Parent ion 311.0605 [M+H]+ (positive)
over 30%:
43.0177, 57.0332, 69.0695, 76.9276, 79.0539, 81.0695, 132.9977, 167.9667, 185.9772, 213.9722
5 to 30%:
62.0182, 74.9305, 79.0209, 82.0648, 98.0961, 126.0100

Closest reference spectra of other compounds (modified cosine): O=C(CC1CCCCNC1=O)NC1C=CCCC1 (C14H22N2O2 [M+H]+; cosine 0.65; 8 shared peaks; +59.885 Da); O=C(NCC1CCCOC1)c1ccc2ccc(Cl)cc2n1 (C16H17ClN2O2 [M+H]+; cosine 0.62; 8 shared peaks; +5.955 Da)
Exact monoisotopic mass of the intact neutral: 310.0543
Which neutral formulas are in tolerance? C14H15ClN2O2S (-3.4 ppm), C14H12ClFN2O3 (+3.8 ppm), C13H12FN2O4P (+4.4 ppm); 40 CHNOPSFCl formulas within 5 ppm
Q: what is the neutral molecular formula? C14H15ClN2O2S
Formula, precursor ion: C14H16ClN2O2S+
Structure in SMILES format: C1CN(C(=O)c2nc3cc(Cl)ccc3s2)CCC1CO
Instrument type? Orbitrap ID-X
Which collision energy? 60% (normalized)
